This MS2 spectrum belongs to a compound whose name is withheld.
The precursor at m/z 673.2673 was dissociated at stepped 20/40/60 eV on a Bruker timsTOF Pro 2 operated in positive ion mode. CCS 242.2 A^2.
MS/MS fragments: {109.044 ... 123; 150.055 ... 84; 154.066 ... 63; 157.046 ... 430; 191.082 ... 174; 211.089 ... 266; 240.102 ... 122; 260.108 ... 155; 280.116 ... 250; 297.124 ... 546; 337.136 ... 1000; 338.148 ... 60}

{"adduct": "[2M+H]+", "formula": "C17H18F2N2O3", "smiles": "O=C(NC)c1ccc(OC)c(NCc2ccccc2OC(F)F)c1"}
